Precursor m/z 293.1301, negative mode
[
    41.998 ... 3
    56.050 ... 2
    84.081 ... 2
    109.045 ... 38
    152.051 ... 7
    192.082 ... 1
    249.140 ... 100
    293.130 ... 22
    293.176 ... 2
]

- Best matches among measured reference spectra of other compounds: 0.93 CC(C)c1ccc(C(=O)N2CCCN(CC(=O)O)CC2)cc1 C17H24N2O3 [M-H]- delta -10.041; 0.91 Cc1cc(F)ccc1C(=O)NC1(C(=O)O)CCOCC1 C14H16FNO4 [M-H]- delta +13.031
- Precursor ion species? [M-H]-
- Candidate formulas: C11H18N8S (-0.5 ppm), C10H20ClFN6O (+0.9 ppm), C15H19FN2O3 (-2.0 ppm), C16H23O3P (-3.8 ppm), C8H19FN8OS (-4.4 ppm); 15 CHNOPSFCl formulas within 5 ppm
- MolecularFormula: C15H19FN2O3
- Note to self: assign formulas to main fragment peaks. 249.140 C14H18FN2O-, 109.045 C7H6F-
- Diagnostic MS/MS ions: 41.998 = cyanate
- SMILES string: Cc1cc(C(=O)N2CCCN(CC(=O)O)CC2)ccc1F
- Instrument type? Orbitrap ID-X
- Which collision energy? NCE 30%
